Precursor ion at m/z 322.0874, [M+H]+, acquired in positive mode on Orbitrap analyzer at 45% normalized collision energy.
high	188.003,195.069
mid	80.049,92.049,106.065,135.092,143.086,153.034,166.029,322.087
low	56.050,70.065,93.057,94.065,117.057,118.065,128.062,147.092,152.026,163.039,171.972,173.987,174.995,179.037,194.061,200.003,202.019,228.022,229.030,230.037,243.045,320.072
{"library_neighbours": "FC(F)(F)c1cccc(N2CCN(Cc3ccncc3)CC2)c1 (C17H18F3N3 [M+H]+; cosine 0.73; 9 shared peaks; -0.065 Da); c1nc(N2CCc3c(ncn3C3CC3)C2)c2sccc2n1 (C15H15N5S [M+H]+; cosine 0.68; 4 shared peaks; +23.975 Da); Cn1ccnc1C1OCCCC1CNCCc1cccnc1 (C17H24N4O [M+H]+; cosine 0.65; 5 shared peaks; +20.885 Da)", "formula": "C16H17Cl2N3", "fragments": "195.069 C10H12ClN2+, 188.003 C8H8Cl2N+, 166.029 C8H7ClN2+, 153.034 C8H8ClN+, 135.092 C8H11N2+, 106.065 C7H8N+, 92.049 C6H6N+, 80.049 C5H6N+"}
